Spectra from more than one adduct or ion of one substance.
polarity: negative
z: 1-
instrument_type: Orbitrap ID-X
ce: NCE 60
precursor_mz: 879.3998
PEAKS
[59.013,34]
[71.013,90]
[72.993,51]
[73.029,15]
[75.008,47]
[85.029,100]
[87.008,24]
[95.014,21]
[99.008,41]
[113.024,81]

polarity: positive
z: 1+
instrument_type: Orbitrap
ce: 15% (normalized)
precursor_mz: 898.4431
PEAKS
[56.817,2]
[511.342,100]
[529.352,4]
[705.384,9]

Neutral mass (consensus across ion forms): 880.4071 from 879.3998 as [M-H]-, 880.4093 from 898.4431 as [M+NH4]+
Question: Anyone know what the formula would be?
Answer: C44H64O18
Question: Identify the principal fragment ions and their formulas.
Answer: from the [M-H]- precursor, 113.024 C5H5O3-, 85.029 C4H5O2-, 75.008 C2H3O3-, 72.993 C2HO3-, 71.013 C3H3O2-
Question: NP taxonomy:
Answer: Terpenoids; Triterpenoids
Question: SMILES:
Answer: C1CC2(C)C(OC(C)=O)CC(C)(C(=O)O)CC2C2=CC(=O)C3C4(C)CCC(OC5OC(C(=O)O)C(O)C(O)C5OC5OC(C(=O)O)C(O)C(O)C5O)C(C)(C)C4CCC3(C)C12C
Question: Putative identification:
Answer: 22-Acetoxyglycyrrhizin
